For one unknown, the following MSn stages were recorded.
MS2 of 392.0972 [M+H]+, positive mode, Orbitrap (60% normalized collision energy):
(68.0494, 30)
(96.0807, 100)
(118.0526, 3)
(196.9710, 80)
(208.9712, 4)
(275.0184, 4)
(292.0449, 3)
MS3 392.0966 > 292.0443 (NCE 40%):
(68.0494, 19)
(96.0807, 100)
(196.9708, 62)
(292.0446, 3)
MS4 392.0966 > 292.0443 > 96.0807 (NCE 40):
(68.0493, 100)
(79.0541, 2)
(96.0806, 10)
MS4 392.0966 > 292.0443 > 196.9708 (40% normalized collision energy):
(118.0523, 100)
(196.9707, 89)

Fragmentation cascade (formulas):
C18H23BrN3O2+ -(C5H8O2)-> C13H15BrN3+ -(C7H5BrN2)-> C6H10N+
C18H23BrN3O2+ -(C5H8O2)-> C13H15BrN3+ -(C6H9N)-> C7H6BrN2+
Formula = C18H22BrN3O2
Smiles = CC(C)(C)OC(=O)N1C2CCC(C2)C1c1nc2ccc(Br)cc2[nH]1
